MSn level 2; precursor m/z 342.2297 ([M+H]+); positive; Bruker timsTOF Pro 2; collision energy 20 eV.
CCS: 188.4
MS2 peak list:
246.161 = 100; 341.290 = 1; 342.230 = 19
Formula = C19H27N5O
Fragments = 246.161 C14H20N3O+
Smiles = Cc1cc(C)n(CC2CCCCN2C(=O)c2ccnc(N(C)C)c2)n1
